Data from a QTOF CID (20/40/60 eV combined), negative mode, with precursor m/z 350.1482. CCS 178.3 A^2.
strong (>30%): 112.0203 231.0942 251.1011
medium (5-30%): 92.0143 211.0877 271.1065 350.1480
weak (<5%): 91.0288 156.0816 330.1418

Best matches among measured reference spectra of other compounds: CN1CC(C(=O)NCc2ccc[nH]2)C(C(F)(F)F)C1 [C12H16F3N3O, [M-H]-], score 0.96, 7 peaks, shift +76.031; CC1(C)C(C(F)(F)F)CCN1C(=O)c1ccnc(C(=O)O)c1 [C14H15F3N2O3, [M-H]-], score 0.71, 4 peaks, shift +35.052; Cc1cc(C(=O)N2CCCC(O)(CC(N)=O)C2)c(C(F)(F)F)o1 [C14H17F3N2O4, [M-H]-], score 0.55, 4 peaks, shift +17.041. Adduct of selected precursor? [M-H]-. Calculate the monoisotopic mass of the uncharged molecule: 351.1558. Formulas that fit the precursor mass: C10H24F3N5O3S (+0.8 ppm), C18H20F3N3O (-1.1 ppm), C21H19F2N3 (+2.2 ppm); 51 CHNOPSFCl formulas within 10 ppm. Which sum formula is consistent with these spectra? C18H20F3N3O. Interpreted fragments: 271.1065 C13H14F3N2O-, 251.1011 C13H13F2N2O-, 231.0942 C13H12FN2O-. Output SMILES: O=C(NCc1ccc[nH]1)C1CN(Cc2ccccc2)CC1C(F)(F)F.
